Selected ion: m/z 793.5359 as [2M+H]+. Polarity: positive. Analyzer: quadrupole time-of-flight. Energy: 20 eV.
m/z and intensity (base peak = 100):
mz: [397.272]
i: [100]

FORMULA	C22H32N6O
FRAGMENTS	397.272 C22H33N6O+
RDBE	10
